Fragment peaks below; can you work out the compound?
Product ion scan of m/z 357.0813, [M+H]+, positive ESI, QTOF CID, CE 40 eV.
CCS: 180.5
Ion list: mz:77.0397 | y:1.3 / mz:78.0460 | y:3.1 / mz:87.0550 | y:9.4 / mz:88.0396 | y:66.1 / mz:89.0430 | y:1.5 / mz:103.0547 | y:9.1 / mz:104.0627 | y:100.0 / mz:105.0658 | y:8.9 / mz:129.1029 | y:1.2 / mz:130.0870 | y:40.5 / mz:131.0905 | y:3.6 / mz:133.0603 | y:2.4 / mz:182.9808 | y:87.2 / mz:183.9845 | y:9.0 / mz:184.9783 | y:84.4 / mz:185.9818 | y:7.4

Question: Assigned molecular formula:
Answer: C15H21BrN2O3
Question: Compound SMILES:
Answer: c1cc(C(C)NC(=O)CN(CC(=O)O)C(C)C)ccc1Br
